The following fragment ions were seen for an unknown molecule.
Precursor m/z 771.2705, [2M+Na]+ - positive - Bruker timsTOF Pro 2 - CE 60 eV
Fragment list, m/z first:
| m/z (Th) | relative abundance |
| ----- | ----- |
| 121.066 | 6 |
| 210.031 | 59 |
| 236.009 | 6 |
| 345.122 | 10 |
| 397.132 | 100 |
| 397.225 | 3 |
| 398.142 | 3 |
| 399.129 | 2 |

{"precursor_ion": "C36H44N8NaO6S2+", "formula": "C18H22N4O3S", "groups": "sulfonamide; urea; benzene ring; pyridine", "smiles": "C(=O)(Nc1ccc(S(=O)(=O)NC)cn1)NC1(c2ccccc2)CCCC1"}
